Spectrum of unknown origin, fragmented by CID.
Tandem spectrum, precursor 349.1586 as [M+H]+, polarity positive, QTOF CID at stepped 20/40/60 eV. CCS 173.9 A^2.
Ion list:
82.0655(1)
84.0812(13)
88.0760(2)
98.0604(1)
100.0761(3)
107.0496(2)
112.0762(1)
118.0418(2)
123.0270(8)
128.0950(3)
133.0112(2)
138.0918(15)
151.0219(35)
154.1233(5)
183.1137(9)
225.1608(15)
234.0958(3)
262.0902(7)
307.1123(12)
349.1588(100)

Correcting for [M+H]+, the parent compound comes out at 349.1586 - 1.0073 = 348.1513 Da.
Candidate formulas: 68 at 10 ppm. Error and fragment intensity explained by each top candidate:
C11H24N8OS2 -0.4 ppm, 85%
C18H24N2O3S +1.6 ppm, 100%
C12H25N6O2PS +4.6 ppm, 100%
Tied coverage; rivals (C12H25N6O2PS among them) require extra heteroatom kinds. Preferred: C18H24N2O3S, +1.6 ppm, RDBE 8.
Candidate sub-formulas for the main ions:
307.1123 C15H19N2O3S+, loss of C3H6
225.1608 C12H21N2O2+, loss of C6H4OS
151.0219 C8H7OS+, loss of C10H18N2O2
138.0918 C8H12NO+, loss of C10H13NO2S
84.0812 C5H10N+, loss of C13H15NO3S
Fragment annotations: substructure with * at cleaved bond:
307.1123 *C(CN(*)C(=O)C1CSc2ccccc2O1)N1CCOCC1
225.1608 *CC(*)C(=O)N1CC(C)C(N2CCOCC2)C1
151.0219 *C1CSc2ccccc2O1
84.0812 *C1CN(*)CC1C
Hit: 4-[1-(2,3-dihydro-1,4-benzoxathiine-2-carbonyl)-4-methylpyrrolidin-3-yl]morpholine, C18H24N2O3S, N1(C2CN(C(=O)C3CSc4ccccc4O3)CC2C)CCOCC1
